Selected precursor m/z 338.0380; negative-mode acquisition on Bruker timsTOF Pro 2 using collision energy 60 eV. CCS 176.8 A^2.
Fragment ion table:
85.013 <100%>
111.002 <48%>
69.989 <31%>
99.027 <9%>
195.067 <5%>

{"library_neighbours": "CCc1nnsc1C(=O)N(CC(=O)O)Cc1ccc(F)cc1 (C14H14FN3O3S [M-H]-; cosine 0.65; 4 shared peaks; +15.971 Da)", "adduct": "[M-H]-", "formula": "C14H14ClN3O3S", "smiles": "CCc1nnsc1C(=O)N(CC(=O)O)Cc1ccc(Cl)cc1"}
